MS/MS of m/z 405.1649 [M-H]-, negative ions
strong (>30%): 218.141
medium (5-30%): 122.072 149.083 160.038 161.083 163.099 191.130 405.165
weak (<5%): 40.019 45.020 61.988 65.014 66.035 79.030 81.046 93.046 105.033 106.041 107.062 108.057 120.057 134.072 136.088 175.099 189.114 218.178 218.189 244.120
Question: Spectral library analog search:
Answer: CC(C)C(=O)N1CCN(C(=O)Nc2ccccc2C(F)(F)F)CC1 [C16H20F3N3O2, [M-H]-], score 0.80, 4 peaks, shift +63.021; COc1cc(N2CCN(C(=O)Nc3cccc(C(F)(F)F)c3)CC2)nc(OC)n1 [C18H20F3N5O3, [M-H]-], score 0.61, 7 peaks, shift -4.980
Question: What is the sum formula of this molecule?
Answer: C19H21F3N6O
Question: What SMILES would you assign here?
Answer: N12C=NC(N3CCN(C(=O)Nc4ccc(C(F)(F)F)cc4)CC3)=CC1=NCC2C
Question: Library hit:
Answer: 4-{3-METHYL-2H,3H-IMIDAZO[1,2-C]PYRIMIDIN-7-YL}-N-[4-(TRIFLUOROMETHYL)PHENYL]PIPERAZINE-1-CARBOXAMIDE
Question: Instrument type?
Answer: Orbitrap ID-X, MSn scans merged into one pseudo-MS2
Question: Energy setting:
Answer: NCE 20/30/40/45/60 merged
